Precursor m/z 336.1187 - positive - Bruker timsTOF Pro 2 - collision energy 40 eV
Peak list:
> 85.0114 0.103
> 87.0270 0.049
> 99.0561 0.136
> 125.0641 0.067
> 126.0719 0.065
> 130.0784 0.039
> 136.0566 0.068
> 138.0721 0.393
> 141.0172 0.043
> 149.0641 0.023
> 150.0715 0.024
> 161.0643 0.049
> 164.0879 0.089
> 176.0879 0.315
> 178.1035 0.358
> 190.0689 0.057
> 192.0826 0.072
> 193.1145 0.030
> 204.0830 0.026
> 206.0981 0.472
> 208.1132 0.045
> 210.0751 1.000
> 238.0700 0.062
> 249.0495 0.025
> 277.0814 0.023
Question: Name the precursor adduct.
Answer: [M+H]+
Question: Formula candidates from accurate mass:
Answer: C16H18FN3O2S (+3.1 ppm), C18H16F3NO2 (-5.6 ppm), C9H18F4N5O2P (-6.0 ppm), C9H21ClF2N5O2P (+7.4 ppm); 69 CHNOPSFCl formulas within 10 ppm
Question: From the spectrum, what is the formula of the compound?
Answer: C16H18FN3O2S
Question: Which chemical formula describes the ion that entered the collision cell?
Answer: C16H19FN3O2S+
Question: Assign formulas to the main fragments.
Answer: 210.0751 C11H13FNS+; 206.0981 C12H13FNO+; 178.1035 C11H13FN+; 176.0879 C11H11FN+; 138.0721 C8H9FN+
Question: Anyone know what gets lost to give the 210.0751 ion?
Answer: C5H6N2O2
Question: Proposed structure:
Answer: c1(F)ccc(C)cc1N1CCCC(SCc2noc(C)n2)C1=O
